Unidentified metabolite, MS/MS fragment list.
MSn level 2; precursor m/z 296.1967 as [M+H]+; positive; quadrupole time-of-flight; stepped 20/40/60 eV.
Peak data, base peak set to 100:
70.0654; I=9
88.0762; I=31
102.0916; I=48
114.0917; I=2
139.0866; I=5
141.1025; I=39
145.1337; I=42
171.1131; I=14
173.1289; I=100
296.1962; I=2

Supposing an [M+H]+ ion, M works out to 296.1967 - 1.0073 = 295.1894 Da.
At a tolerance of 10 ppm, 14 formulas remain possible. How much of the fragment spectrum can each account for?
C15H25N3O3 -0.6 ppm, 100%
C9H26N7O2P +2.9 ppm, 98%
C12H26FN3O4 -4.4 ppm, 80%
C8H22FN9O2 +4.7 ppm, 98%
C11H21N9O +8.5 ppm, 61%
C15H25N3O3 explains the most fragment signal, so it is taken as the formula (-0.6 ppm, 5 rings plus double bonds).
Assigned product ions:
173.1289 C8H17N2O2+, loss of C7H9NO
145.1337 C7H17N2O+, loss of C8H9NO2
141.1025 C7H13N2O+, loss of C8H13NO2
102.0916 C5H12NO+, loss of C10H14N2O2
88.0762 C4H10NO+, loss of C11H16N2O2
Here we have 4-(2-methoxyethyl)-N-(4-methylpent-1-yn-3-yl)-3-oxo-1,4-diazepane-1-carboxamide, C15H25N3O3, whose SMILES is C#CC(NC(=O)N1CCCN(CCOC)C(=O)C1)C(C)C.
